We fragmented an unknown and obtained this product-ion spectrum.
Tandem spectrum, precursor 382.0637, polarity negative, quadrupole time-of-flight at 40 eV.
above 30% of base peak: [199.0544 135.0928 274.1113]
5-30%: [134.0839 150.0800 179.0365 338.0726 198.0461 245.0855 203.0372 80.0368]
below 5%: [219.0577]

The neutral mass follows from [M-H]- as 382.0637 + 1.0073 = 383.0710 Da.
Of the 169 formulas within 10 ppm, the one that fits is C16H18ClN3O4S (+0.8 ppm, RDBE 9).
Taking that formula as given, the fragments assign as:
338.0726 C15H17ClN3O2S-, loss of carbon dioxide (CO2)
199.0544 C8H11N2O2S-, loss of C8H6ClNO2
135.0928 C8H11N2-, loss of C8H6ClNO4S
Q: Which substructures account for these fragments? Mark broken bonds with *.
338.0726 *c1ccc(Cl)cc1N(C)S(=O)(=O)c1cn2c(n1)CCCC2C
199.0544 *S(=O)(=O)c1cn2c(n1)CCCC2C
135.0928 *c1cn2c(n1)CCCC2C
So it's CC1CCCc2nc(S(=O)(=O)N(C)c3cc(Cl)ccc3C(=O)O)cn21, which fits C16H18ClN3O4S.
